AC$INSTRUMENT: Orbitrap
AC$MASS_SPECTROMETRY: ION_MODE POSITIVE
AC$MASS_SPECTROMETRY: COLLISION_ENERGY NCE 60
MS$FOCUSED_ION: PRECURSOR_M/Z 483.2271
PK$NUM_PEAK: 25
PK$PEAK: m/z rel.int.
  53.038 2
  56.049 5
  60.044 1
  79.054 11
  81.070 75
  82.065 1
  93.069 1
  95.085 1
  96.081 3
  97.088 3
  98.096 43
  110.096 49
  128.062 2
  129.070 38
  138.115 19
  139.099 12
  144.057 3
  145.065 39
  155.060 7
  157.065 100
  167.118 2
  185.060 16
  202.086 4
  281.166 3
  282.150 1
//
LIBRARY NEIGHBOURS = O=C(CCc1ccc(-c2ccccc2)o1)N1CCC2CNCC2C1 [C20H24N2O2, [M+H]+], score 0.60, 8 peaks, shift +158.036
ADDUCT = [M+H]+
CANDIDATE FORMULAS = C30H30N2O4 (-1.5 ppm), C16H35N8O5PS (+2.0 ppm), C20H33F3N4O4S (+4.9 ppm); 120 CHNOPSFCl formulas within 5 ppm
FORMULA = C30H30N2O4
SMILES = C(=O)(COc1ccc2ccccc2c1)NC1CCCCC1NC(=O)COc1ccc2ccccc2c1
